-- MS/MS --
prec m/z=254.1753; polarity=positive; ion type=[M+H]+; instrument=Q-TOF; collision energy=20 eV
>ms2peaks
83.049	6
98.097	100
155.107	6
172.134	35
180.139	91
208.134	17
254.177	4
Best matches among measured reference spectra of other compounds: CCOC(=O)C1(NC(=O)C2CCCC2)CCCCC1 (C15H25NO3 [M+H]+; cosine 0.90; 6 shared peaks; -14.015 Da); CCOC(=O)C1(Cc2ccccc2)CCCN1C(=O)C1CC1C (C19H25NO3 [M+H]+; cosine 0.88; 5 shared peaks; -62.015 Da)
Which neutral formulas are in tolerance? C14H23NO3 (+0.9 ppm), C12H25F2NS (+1.8 ppm), C12H20FN5 (-8.9 ppm); 8 CHNOPSFCl formulas within 10 ppm
What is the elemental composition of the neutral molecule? C14H23NO3
Note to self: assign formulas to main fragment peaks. 180.139 C11H18NO+; 172.134 C9H18NO2+; 98.097 C6H12N+
Best-matching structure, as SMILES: CCOC(=O)C1(NC(=O)C2CCC2)CCCCC1
